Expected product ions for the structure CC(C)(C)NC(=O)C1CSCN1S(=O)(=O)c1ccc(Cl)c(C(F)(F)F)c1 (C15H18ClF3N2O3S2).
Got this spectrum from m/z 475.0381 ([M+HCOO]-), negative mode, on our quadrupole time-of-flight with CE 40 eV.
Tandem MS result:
strong (>30%): 158.064 [C7H12NOS-] 242.950 [C7H3ClF3O2S-] 178.988 [C7H3ClF3-]
medium (5-30%): 383.044 [C14H15ClF3N2O3S-] 193.004
CCS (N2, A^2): 194.6
